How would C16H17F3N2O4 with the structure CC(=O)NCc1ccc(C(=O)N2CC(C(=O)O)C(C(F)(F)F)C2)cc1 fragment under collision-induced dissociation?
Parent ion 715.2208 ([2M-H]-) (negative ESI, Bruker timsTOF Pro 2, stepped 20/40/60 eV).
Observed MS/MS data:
715.220 (62), 357.107 (999, C16H16F3N2O4-), 337.101 (31, C16H15F2N2O4-), 293.111 (60, C15H15F2N2O2-), 273.104 (38, C15H14FN2O2-), 203.082 (49, C11H11N2O2-), 173.072 (222, C10H9N2O-)
